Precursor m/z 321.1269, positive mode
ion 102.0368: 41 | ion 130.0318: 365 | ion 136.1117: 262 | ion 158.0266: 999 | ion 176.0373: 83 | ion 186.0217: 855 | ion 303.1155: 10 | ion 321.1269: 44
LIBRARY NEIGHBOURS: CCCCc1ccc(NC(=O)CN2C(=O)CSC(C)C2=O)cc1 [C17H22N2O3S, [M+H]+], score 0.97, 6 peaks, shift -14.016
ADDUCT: [M+H]+
FORMULA: C16H20N2O3S
FRAGMENTS: 186.0217 C7H8NO3S+; 158.0266 C6H8NO2S+; 136.1117 C9H14N+; 130.0318 C5H8NOS+; 102.0368 C4H8NS+
SMILES: Cc1cc(C)c(NC(=O)CN2C(=O)CSC(C)C2=O)c(C)c1
INSTRUMENT: Orbitrap ID-X
COLLISION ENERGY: NCE 20%
